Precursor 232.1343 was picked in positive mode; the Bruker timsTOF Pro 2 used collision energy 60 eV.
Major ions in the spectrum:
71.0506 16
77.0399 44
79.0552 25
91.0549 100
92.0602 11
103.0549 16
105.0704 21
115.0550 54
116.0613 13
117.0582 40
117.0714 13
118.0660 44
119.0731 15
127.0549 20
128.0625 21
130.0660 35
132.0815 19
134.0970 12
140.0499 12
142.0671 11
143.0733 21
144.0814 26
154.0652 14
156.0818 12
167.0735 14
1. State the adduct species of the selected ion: [M+H-H2O]+
2. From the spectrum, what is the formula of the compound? C14H19NO3
3. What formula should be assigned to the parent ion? C14H18NO2+
4. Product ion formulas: 118.0660 C8H8N+; 117.0582 C8H7N+; 115.0550 C9H7+; 91.0549 C7H7+; 77.0399 C6H5+
5. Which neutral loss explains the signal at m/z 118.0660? C6H10O2
6. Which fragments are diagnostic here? 91.0549 = benzyl/tropylium; 77.0399 = phenyl
7. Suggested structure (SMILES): Cc1cc(C)c(NC(=O)C2CCCO2)cc1CO
